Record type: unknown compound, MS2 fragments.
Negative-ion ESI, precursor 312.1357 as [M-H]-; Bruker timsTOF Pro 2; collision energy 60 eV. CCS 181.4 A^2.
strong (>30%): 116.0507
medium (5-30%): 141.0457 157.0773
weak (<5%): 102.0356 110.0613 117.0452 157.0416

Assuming [M-H]-, subtracting the adduct gives 312.1357 + 1.0073 = 313.1430 Da for the neutral.
Against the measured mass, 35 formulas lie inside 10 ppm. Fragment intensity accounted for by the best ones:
C17H19N3O3 +1.1 ppm, 100%
C10H19N9OS -1.1 ppm, 100%
C11H20N7O2P +4.4 ppm, 100%
C13H15N9O +9.6 ppm, 100%
Fragments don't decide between C17H19N3O3 and C13H15N9O here. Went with C17H19N3O3 (+1.1 ppm, RDBE 10).
Here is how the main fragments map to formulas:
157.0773 C10H9N2-, loss of C7H9NO3
141.0457 C9H5N2-, loss of C8H13NO3
Bond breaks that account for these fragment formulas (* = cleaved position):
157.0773 *c1cn(-c2ccccc2)nc1C
141.0457 *c1cn(-c2ccccc2)nc1*
Taken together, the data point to Cc1nn(-c2ccccc2)cc1C(=O)NC1CCC(C(=O)O)C1 (C17H19N3O3).
